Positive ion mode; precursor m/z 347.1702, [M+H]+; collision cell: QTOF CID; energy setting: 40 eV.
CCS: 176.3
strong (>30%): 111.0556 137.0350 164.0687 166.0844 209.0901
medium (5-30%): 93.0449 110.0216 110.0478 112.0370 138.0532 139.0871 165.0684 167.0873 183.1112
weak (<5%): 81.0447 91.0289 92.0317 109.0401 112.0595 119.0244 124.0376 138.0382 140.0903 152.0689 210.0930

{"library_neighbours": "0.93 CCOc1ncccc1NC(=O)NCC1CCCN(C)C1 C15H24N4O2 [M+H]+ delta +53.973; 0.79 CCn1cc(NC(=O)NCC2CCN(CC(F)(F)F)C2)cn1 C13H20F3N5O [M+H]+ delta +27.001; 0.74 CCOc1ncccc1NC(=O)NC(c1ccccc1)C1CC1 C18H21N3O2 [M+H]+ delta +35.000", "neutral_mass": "346.1617", "candidate_formulas": "C18H23FN4S (+0.5 ppm), C11H27ClN4O6 (+2.9 ppm), C15H21F3N4O2 (+3.6 ppm), C14H29ClF2N2OS (-8.1 ppm); 53 CHNOPSFCl formulas within 10 ppm", "formula": "C15H21F3N4O2", "fragments": "209.0901 C8H12F3N2O+; 166.0844 C7H11F3N+; 164.0687 C7H9F3N+; 137.0350 C6H5N2O2+; 111.0556 C5H7N2O+", "smiles": "CCOc1ncccc1NC(=O)NCC1CCN(CC(F)(F)F)C1"}
